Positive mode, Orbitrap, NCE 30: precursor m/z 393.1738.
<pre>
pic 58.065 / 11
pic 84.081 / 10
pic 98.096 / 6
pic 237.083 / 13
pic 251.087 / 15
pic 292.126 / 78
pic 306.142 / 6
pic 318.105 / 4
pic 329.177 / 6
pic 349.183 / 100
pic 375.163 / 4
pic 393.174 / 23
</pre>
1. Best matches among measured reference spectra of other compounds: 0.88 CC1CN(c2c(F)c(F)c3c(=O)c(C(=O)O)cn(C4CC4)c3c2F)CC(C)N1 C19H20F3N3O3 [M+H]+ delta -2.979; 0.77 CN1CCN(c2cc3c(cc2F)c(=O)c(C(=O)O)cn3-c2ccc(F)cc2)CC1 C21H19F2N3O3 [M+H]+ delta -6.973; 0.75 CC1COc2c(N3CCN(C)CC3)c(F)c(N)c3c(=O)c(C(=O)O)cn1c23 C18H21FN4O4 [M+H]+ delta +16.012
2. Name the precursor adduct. [M+H]+
3. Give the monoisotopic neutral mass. 392.1660
4. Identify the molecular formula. C19H22F2N4O3
5. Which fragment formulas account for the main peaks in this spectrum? 349.183 C18H23F2N4O+; 292.126 C15H16F2N3O+; 237.083 C12H11F2N2O+; 84.081 C5H10N+; 58.065 C3H8N+
6. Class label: Organoheterocyclic compounds > Quinolines and derivatives > Quinoline carboxylic acids
7. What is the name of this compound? sparfloxacin
8. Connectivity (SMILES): CC1CN(c2c(F)c(N)c3c(=O)c(C(=O)O)cn(C4CC4)c3c2F)CC(C)N1
